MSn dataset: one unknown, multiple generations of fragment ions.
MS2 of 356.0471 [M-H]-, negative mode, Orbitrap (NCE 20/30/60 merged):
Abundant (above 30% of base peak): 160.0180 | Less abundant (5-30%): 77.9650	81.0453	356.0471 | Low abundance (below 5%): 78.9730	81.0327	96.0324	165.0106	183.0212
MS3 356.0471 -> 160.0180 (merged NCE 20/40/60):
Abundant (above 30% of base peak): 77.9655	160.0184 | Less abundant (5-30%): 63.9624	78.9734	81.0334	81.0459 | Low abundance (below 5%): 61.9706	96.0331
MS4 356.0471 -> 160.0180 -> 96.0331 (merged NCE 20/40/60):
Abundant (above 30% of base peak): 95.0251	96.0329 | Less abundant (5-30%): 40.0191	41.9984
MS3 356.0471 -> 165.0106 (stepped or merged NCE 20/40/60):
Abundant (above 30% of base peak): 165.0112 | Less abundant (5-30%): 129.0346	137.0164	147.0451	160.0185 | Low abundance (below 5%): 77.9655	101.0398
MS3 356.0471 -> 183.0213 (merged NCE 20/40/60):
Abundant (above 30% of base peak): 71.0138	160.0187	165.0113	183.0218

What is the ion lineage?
C14H15ClN3O4S- -(C10H9ClO2)-> C4H6N3O2S-
C14H15ClN3O4S- -(C5H9N3O3S)-> C9H6ClO-
C14H15ClN3O4S- -(C5H7N3O2S)-> C9H8ClO2-
{"formula": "C14H16ClN3O4S", "smiles": "Cn1cnc(S(=O)(=O)NCC(Cc2ccccc2Cl)C(=O)O)c1"}
